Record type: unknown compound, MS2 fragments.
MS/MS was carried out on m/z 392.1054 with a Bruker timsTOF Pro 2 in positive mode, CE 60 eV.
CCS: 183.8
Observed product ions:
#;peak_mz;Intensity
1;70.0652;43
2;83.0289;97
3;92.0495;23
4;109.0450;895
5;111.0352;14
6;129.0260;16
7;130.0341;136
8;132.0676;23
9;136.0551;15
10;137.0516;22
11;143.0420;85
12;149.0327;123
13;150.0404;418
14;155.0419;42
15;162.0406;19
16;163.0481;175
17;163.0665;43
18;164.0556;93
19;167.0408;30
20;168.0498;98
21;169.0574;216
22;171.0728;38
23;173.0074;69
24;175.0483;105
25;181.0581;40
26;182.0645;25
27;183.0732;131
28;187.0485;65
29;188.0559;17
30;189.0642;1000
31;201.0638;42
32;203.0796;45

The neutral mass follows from [M+H]+ as 392.1054 - 1.0073 = 391.0981 Da.
formula_candidates=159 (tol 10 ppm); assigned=C16H17F4N3O2S; error=+0.9 ppm; rdbe=8
Here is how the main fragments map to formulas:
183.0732 C9H9F2N2+, loss of C7H9F2NO2S
175.0483 C7H6F3N2+, loss of C9H12FNO2S
173.0074 C7H6FO2S+, loss of C9H12F3N3
169.0574 C8H7F2N2+, loss of C8H11F2NO2S
163.0481 C6H6F3N2+, loss of C10H12FNO2S
149.0327 C5H4F3N2+, loss of C11H14FNO2S
143.0420 C6H5F2N2+, loss of C10H13F2NO2S
109.0450 C7H6F+, loss of C9H12F3N3O2S; fluorobenzyl
70.0652 C4H8N+, loss of C12H10F4N2O2S
Suggested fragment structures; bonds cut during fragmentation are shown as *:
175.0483 *CCc1nc(C(F)(F)F)cn1C*
173.0074 *S(=O)(=O)c1cc(C)cc(F)c1
109.0450 *c1cc(C)cc(F)c1
Confirmed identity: 3-fluoro-5-methyl-N-{[2-(trifluoromethyl)-5H,6H,7H,8H-imidazo[1,2-a]pyridin-6-yl]methyl}benzene-1-sulfonamide, C16H17F4N3O2S, Cc1cc(F)cc(S(=O)(=O)NCC2CCc3nc(C(F)(F)F)cn3C2)c1
